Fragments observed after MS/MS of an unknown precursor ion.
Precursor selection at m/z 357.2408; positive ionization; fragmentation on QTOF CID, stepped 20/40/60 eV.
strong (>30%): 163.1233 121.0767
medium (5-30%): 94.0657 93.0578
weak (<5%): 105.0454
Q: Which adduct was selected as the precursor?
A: [M+H]+
Q: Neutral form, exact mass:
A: 356.2325
Q: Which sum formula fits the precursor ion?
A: C19H29N6O+
Q: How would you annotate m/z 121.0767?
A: C7H9N2+
Q: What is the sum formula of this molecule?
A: C19H28N6O
Q: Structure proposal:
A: CC(C)N(C)c1ccc(CNCC2CCn3ncc(C(N)=O)c3C2)cn1
